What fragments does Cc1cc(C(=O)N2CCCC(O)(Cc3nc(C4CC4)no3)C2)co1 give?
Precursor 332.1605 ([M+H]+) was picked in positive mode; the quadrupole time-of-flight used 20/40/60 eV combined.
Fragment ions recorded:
5 to 30%: m/z 81.0334	96.0809	206.1296	314.1503	332.1609
over 30%: m/z 109.0287
